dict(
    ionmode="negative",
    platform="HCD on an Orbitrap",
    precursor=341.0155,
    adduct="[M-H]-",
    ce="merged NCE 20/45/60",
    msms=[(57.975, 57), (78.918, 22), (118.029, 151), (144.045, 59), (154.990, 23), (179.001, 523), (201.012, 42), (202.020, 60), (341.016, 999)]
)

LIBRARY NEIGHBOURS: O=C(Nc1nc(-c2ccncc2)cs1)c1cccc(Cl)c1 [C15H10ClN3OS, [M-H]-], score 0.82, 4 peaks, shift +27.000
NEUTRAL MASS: 342.0230
FORMULA: C17H11ClN2O2S
PRECURSOR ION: C17H10ClN2O2S-
SMILES: O=C(Nc1nc2c(s1)COc1ccccc1-2)c1ccccc1Cl
